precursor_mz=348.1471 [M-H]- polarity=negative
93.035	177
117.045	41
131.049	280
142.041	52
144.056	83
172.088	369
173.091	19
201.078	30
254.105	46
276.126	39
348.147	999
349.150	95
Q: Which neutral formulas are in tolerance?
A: C19H19N5O2 (+1.4 ppm), C15H27NO6S (-4.4 ppm), C13H21F2N5O4 (-5.1 ppm); 54 CHNOPSFCl formulas within 10 ppm
Q: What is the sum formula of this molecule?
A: C19H19N5O2
Q: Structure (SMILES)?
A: CC(Oc1ccccc1)C(=O)Nc1ccccc1-c1nnnn1C1CC1
Q: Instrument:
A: Bruker timsTOF Pro 2
Q: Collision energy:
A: 20/40/60 eV combined
Q: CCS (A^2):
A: 180.1
